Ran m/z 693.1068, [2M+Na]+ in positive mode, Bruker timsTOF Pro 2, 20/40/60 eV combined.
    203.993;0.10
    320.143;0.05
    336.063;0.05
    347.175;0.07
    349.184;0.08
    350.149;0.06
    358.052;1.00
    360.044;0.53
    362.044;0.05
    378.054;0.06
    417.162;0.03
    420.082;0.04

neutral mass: 335.0594
formula: C13H18ClNO5S
precursor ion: C26H36Cl2N2NaO10S2+
smiles: CCN(C(C)CC(=O)O)S(=O)(=O)c1ccc(OC)c(Cl)c1
